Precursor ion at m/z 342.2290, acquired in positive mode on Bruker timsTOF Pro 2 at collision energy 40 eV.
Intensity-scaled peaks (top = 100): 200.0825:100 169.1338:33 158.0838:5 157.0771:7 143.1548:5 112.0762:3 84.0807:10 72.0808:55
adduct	[M+H]+
formula	C19H27N5O
smiles	CCN(C)CC1CCN(C(=O)NCc2cccc(-n3ccnc3)c2)C1
